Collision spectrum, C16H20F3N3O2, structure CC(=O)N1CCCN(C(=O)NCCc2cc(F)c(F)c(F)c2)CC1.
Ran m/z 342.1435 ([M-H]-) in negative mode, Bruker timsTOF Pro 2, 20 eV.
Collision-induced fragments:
strong (>30%): 141.1046 [C7H13N2O-] 145.0266 [C7H4F3-]
medium (5-30%): 145.0310
weak (<5%): 342.1388
CCS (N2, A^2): 177.5
